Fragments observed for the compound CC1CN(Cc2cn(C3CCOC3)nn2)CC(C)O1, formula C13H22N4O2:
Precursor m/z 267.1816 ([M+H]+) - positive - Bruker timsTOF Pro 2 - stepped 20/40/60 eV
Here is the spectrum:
Major	128.1073 [C7H14NO+] / 239.1757 / 267.1819 [C13H23N4O2+]
Moderate	94.0656 [C6H8N+] / 108.0812 [C7H10N+] / 111.0921 / 152.1077 / 168.1263
